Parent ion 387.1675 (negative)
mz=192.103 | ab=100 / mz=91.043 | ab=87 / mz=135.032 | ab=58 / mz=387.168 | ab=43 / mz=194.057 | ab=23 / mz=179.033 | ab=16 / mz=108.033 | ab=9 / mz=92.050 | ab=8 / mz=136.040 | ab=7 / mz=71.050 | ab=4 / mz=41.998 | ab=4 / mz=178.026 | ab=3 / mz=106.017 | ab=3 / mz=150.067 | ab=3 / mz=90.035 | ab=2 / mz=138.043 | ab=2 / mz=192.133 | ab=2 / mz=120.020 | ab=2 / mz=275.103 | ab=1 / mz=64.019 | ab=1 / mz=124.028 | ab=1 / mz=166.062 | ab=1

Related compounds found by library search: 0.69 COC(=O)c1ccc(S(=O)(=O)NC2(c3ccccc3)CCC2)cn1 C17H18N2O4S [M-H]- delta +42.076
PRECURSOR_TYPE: [M-H]-
Which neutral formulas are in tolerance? C18H32Cl2F2O2 (+0.1 ppm), C19H24N4O5 (+0.3 ppm), C19H32O4S2 (+1.5 ppm), C13H25N8O4P (+2.9 ppm), C13H33N4O3PS2 (+4.1 ppm); 49 CHNOPSFCl formulas within 5 ppm
Formula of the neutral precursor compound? C19H24N4O5
Note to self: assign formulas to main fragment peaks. 194.057 C8H8N3O3-, 192.103 C11H14NO2-, 179.033 C7H5N3O3-, 136.040 C7H6NO2-, 108.033 C5H4N2O-, 92.050 C6H6N-, 91.043 C6H5N-, 71.050 C4H7O-
Characteristic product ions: 41.998 = cyanate
Propose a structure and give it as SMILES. CCCCOC(=O)c1ccc(NC(=O)CNC(=O)c2cn(C)nc2OC)cc1
Which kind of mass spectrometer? Orbitrap ID-X, MSn scans merged into one pseudo-MS2
Which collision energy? NCE 20/30/40/60 merged
